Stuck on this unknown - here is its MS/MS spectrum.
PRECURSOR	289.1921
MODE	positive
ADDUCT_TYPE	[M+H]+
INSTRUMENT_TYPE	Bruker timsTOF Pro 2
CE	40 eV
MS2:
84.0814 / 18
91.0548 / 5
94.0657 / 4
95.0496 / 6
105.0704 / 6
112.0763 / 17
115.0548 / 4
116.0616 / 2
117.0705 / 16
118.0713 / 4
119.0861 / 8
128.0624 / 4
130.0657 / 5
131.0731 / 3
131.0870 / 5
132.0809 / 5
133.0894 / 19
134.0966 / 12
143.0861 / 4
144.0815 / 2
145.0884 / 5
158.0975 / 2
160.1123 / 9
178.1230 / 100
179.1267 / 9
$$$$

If [M+H]+ is correct, the neutral compound is 289.1921 - 1.0073 = 288.1848 Da.
12 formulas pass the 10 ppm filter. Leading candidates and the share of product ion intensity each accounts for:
C14H25FN2O3 -0.3 ppm, 18%
C10H24N8S +1.2 ppm, 64%
C17H24N2O2 +3.6 ppm, 95%
C12H22F2N6 -8.9 ppm, 68%
C10H21FN8O +9.0 ppm, 85%
Given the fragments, C17H24N2O2 is the most plausible formula (+3.6 ppm; RDBE 7).
What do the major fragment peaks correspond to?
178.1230 C11H16NO+, loss of C6H9NO
133.0894 C9H11N+, loss of C8H14NO2
117.0705 C9H9+, loss of C8H16N2O2
112.0763 C6H10NO+, loss of C11H15NO
84.0814 C5H10N+, loss of C12H15NO2
Fragment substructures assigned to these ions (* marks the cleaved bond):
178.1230 *N1CCOC(c2ccccc2C)C1
117.0705 *CC(*)c1ccccc1C
112.0763 *C(=O)C1CCCC1N
84.0814 *C1CCCC1N
The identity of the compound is O1CCN(C(=O)C2CCCC2N)CC1c1ccccc1C, formula C17H24N2O2.
